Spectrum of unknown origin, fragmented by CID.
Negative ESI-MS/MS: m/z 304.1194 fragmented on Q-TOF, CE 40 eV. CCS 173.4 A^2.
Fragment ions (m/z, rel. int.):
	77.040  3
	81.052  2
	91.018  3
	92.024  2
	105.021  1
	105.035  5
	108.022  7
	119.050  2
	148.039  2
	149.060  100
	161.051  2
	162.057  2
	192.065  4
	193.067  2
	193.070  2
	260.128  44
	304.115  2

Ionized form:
[M-H]-
Ion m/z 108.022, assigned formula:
C6H4O2-
Losses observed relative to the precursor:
CO2 (carbon dioxide) to 260.128
State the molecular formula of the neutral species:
C16H19NO5
Suggested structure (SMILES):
O=C(O)C1CCCN(C(=O)c2ccc3c(c2)OCCCO3)C1
